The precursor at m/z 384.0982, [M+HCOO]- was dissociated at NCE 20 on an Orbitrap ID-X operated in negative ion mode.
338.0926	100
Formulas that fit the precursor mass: C13H17N5O4S (-0.4 ppm), C13H23ClNO5P (-0.7 ppm), C9H21F3N3O3PS (+2.0 ppm), C9H20ClF2N3O6 (-2.6 ppm), C10H15F2N5O6 (+2.8 ppm); 35 CHNOPSFCl formulas within 5 ppm
What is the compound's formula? C13H17N5O4S
Peak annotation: 338.0926 C13H16N5O4S-
Which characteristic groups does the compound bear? amide, sulfonamide, pyridine, piperazine, imidazole
Connectivity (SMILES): CC1CN(C(=O)c2cnc3[nH]c(=O)[nH]c3c2)CCN1S(C)(=O)=O
